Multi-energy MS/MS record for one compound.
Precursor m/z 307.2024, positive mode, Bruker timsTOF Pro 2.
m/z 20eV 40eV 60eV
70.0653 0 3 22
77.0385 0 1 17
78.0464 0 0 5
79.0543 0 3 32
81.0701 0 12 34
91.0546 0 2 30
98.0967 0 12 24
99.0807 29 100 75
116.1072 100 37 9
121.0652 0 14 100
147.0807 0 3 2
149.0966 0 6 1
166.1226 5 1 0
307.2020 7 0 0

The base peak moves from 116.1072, C6H14NO+, at the lowest energy to 121.0652, C8H9O+, at the highest.
{"adduct": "[M+H]+", "fragments": "121.0652 C8H9O+, 116.1072 C6H14NO+, 99.0807 C6H11O+, 98.0967 C6H12N+, 91.0546 C7H7+, 81.0701 C6H9+, 79.0543 C6H7+, 77.0385 C6H5+", "formula": "C17H26N2O3", "name": "1-[3-(4-methoxyphenyl)propyl]-3-[1-(oxolan-2-yl)ethyl]urea", "smiles": "c1cc(OC)ccc1CCCNC(=O)NC(C)C1CCCO1"}
